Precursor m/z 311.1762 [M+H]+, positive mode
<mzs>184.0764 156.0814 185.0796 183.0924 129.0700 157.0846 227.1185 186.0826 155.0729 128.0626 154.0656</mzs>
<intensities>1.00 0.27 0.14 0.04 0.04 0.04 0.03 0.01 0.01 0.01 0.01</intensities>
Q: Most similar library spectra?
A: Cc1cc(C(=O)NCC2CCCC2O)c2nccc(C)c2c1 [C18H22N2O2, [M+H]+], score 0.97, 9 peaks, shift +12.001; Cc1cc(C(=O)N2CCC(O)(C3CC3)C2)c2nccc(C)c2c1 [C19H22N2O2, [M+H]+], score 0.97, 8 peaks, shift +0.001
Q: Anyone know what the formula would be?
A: C19H22N2O2
Q: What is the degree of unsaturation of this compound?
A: 10
Q: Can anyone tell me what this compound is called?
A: 4,6-dimethyl-8-{5-oxa-8-azaspiro[2.6]nonane-8-carbonyl}quinoline
Q: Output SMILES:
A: Cc1cc(C(=O)N2CCOCC3(CC3)C2)c2nccc(C)c2c1
Q: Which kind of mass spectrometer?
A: Bruker timsTOF Pro 2
Q: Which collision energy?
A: 40 eV
Q: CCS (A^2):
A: 173.3
